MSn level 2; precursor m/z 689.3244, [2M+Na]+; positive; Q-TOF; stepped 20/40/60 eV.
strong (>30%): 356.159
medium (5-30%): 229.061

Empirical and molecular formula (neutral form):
C17H23N3O4
Can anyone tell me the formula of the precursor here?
C34H46N6NaO8+
Assign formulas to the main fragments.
356.159 C17H23N3NaO4+; 229.061 C12H9N2O3+
SMILES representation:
NC(=O)COc1cccc(CNC(=O)N2C3CCC2CC(O)C3)c1
